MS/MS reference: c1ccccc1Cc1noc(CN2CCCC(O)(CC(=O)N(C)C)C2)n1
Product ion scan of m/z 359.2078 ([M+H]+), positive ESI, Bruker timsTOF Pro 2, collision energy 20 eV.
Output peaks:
359.208	27
341.198	14
199.145	100
181.134	15
169.134	2
Collision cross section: 184.0
